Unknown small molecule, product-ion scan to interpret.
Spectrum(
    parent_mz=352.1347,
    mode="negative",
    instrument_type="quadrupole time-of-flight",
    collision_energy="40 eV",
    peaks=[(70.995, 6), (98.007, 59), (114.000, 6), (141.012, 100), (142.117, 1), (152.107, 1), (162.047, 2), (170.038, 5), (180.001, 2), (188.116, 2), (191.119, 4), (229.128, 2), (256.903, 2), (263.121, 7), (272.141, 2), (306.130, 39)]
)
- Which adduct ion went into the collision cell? [M+HCOO]-
- Any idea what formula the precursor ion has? C16H22N3O4S-
- Annotate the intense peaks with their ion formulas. 306.130 C15H20N3O2S-, 263.121 C14H19N2OS-, 170.038 C6H8N3OS-, 141.012 C5H5N2OS-, 98.007 C4H4NS-
- Which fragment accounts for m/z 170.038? C6H8N3OS-
- Formula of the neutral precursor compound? C15H21N3O2S
- Count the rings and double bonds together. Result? 7
- Structural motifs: amide, thiazole
- What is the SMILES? C12CCC(C1)CC2CC(=O)NCc1nc(C)c(C(N)=O)s1
